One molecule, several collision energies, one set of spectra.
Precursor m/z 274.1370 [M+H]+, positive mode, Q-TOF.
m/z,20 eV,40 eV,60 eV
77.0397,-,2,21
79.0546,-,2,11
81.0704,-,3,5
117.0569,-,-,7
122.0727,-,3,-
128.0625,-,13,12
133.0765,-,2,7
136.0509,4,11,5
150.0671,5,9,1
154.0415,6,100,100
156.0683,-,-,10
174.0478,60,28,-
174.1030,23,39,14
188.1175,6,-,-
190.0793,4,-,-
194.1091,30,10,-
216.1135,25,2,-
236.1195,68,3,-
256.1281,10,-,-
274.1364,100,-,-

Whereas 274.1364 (C12H18F2N3O2+) is the most intense fragment under gentle conditions, 154.0415 (C6H5FN3O+) prevails under harsh ones.
Fragments	256.1281 C12H16F2N3O+, 236.1195 C12H15FN3O+, 216.1135 C12H14N3O+, 194.1091 C10H13FN3+, 174.1030 C10H12N3+, 174.0478 C6H6F2N3O+, 154.0415 C6H5FN3O+, 136.0509 C6H6N3O+
Formula	C12H17F2N3O2
Smiles	Cc1[nH]nc(C(F)F)c1NC(=O)CC1(O)CCCC1
Name	N-[3-(difluoromethyl)-5-methyl-1H-pyrazol-4-yl]-2-(1-hydroxycyclopentyl)acetamide
